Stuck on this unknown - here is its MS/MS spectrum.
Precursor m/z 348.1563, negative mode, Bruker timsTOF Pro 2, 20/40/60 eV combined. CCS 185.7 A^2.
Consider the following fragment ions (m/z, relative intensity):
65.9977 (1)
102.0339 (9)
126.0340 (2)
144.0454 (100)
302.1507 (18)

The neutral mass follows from [M+HCOO]- as 348.1563 - 44.9982 = 303.1581 Da.
Considering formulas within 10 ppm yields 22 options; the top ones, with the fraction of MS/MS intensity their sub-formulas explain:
C16H21N3O3 -0.6 ppm, 100%
C12H17N9O +8.2 ppm, 100%
C14H18FN7 -8.8 ppm, 100%
No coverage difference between C16H21N3O3 and C12H17N9O was observed; formula = C16H21N3O3 (-0.6 ppm, RDBE 8).
Sub-formulas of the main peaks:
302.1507 C16H20N3O3-, loss of formic acid from the adduct (CH2O2)
144.0454 C9H6NO-, loss of C8H16N2O4
Fragments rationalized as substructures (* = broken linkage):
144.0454 *c1cc(-c2ccccc2)on1
Annotation: c1(CNC(=O)NC(CO)C(C)C)cc(-c2ccccc2)on1, C16H21N3O3
